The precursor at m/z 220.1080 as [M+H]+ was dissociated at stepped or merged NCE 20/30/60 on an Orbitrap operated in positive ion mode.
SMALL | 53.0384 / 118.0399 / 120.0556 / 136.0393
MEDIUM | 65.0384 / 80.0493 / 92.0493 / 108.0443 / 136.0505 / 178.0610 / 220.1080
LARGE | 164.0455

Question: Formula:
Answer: C11H13N3O2
Question: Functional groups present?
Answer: carboxylic acid; pyridine; pyrazole
Question: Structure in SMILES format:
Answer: CCC(C)n1ncc2cc(C(=O)O)cnc21
